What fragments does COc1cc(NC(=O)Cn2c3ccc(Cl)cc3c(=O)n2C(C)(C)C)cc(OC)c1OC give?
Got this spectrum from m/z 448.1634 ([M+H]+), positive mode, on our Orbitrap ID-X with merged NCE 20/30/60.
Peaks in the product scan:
(152.998,4) (153.021,30)[C7H6ClN2+] (154.005,12) (168.066,10)[C8H10NO3+]
(169.016,37)[C7H6ClN2O+] (171.008,6) (178.050,23)[C9H8NO3+] (181.016,31)[C8H6ClN2O+]
(184.097,20)[C9H14NO3+] (193.073,21) (209.011,100)[C9H6ClN2O2+] (224.092,15)[C11H14NO4+]
(225.100,8) (265.074,7)[C13H14ClN2O2+] (392.101,24)[C18H19ClN3O5+] (448.163,21)[C22H27ClN3O5+]
